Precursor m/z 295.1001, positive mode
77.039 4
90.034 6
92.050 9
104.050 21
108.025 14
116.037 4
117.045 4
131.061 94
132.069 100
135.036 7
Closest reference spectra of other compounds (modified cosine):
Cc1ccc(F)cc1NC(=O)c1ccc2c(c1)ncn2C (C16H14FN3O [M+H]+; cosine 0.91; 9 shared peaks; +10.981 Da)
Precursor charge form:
[M+H]+
Anyone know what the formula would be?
C16H11FN4O
Which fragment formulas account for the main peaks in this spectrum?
132.069 C8H8N2+; 108.025 C6H3FN+; 104.050 C7H6N+
Degree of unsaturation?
13
What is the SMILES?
c1cc(C(=O)Nc2ccc(F)c(C#N)c2)cc2ncn(C)c12
Instrument:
Bruker timsTOF Pro 2
Collision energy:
60 eV
